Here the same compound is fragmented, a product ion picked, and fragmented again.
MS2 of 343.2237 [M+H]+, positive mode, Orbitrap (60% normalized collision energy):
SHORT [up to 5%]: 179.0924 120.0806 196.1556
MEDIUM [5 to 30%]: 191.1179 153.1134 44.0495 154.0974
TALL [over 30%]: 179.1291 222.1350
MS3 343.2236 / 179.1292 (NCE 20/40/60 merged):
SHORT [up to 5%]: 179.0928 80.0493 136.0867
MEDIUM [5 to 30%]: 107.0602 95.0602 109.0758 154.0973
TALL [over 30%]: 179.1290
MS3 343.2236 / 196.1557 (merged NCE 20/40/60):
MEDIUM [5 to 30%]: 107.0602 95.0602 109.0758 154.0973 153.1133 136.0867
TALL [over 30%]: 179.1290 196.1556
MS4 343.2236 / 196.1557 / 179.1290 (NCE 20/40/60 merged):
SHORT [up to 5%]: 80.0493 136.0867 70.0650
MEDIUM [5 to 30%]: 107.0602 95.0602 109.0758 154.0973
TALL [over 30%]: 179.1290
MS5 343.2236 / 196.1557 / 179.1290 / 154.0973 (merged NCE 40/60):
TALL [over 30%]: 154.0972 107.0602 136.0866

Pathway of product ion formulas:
C18H27N6O+, minus C9H12N2O gives C9H15N4+
C18H27N6O+, minus C9H9NO gives C9H18N5+, minus H3N gives C9H15N4+
Molecular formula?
C18H26N6O
Proposed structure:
Cc1cc(N(C)C)nc(NCCNC(=O)Nc2ccc(C)c(C)c2)n1
